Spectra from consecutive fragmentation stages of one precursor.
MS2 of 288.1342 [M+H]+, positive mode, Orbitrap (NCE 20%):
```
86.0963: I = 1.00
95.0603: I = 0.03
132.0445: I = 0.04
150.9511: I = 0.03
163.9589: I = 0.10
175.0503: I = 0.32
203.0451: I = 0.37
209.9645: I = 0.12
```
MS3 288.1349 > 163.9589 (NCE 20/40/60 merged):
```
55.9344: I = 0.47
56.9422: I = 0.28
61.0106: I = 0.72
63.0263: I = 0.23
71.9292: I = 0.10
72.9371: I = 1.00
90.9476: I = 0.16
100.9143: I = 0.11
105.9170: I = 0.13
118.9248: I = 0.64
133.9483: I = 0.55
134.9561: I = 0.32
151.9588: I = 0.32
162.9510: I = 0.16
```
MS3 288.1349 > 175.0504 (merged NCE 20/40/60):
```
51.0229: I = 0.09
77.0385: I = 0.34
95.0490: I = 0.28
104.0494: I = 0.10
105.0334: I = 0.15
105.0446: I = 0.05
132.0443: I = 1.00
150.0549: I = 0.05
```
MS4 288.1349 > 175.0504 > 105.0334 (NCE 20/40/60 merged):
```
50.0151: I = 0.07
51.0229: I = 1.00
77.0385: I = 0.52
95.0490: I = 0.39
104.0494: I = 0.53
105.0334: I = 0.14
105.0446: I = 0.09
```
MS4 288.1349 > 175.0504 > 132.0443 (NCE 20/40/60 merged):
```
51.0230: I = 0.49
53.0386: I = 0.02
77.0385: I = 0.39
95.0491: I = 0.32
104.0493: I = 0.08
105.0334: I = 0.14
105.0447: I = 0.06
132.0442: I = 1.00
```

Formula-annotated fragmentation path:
C15H18N3O3+ -(C6H11NO)-> C9H7N2O2+ -(CHNO)-> C8H6NO+
Q: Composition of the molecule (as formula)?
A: C15H17N3O3
Q: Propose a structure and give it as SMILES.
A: O=C(Cn1c(=O)[nH]c(=O)c2ccccc21)N1CCCCC1
